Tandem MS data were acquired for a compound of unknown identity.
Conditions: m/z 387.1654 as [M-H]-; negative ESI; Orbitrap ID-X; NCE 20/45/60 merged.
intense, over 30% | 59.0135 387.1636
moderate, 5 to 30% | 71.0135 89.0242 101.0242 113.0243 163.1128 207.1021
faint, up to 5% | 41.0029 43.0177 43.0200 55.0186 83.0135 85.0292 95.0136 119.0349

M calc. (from [M-H]-): 387.1654 + 1.0073 = 388.1727 Da
48 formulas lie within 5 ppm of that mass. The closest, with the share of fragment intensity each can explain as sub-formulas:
C12H21FN10O4 -1.2 ppm, 99%
C18H28O9 -1.7 ppm, 98%
C15H20N10O3 +1.8 ppm, 98%
C13H25N8O4P -2.5 ppm, 99%
C19H32O4S2 -3.9 ppm, 98%
Equal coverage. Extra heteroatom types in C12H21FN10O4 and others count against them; C18H28O9 stands (-1.7 ppm, RDBE 5).
With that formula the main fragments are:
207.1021 C12H15O3-, loss of a hexose (C6H12O6)
163.1128 C11H15O-, loss of C7H12O8
113.0243 C5H5O3-, loss of C13H22O6; hexuronic-acid or hexose ring fragment
101.0242 C4H5O3-, loss of C14H22O6
89.0242 C3H5O3-, loss of C15H22O6
85.0292 C4H5O2-, loss of C14H22O7
71.0135 C3H3O2-, loss of C15H24O7
59.0135 C2H3O2-, loss of C16H24O7; acetate or sugar cross-ring ion
Spectrum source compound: C1(O)C(CO)OC(OCCC=CCC2C(=O)CCC2CC(=O)O)C(O)C1O, C18H28O9.
Positional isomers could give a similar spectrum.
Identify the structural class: Fatty acyl glycosides
